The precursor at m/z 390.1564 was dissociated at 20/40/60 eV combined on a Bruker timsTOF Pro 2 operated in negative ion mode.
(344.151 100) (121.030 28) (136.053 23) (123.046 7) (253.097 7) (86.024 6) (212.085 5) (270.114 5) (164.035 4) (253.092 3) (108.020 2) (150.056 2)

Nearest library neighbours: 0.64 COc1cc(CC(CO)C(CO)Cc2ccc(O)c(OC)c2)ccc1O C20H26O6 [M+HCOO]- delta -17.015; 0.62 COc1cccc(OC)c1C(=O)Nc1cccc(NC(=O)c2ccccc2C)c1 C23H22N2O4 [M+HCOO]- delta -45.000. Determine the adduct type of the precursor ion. [M+HCOO]-. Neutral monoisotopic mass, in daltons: 345.1576. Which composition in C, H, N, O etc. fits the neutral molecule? C19H23NO5. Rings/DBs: 9. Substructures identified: amide, alcohol, methoxy, benzene ring. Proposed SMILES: COc1cc(CNC(=O)C(C)(O)CO)ccc1OCc1ccccc1.
